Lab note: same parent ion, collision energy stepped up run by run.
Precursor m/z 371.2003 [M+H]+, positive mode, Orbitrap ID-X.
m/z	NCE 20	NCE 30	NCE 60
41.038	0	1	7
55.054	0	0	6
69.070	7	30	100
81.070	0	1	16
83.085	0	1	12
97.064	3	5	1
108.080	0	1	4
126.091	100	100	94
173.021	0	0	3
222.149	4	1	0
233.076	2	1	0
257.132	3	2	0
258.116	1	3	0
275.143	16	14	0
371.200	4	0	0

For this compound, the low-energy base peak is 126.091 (C7H12NO+) and the high-energy base peak is 69.070 (C5H9+).
1. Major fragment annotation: 275.143 C12H23N2O3S+; 126.091 C7H12NO+; 83.085 C6H11+; 81.070 C6H9+; 69.070 C5H9+
2. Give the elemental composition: C18H30N2O4S
3. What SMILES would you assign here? O=C(NC1CCC(C(=O)NS(=O)(=O)CC2CCC2)CC1)C1CCCC1
